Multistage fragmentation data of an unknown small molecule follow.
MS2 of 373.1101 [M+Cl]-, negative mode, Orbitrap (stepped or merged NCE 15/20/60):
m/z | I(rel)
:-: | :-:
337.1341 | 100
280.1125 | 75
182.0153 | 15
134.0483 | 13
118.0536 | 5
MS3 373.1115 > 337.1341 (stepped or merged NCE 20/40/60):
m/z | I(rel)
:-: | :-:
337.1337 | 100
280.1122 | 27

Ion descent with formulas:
C15H22ClN4O3S- -(ClH)-> C15H21N4O3S-
Write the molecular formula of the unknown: C15H22N4O3S. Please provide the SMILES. Cc1nnc(-c2c(C)[nH]c(C)c2S(=O)(=O)N2CCCC(C)C2)o1. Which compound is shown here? 1-{[2,5-dimethyl-4-(5-methyl-1,3,4-oxadiazol-2-yl)-1H-pyrrol-3-yl]sulfonyl}-3-methylpiperidine.
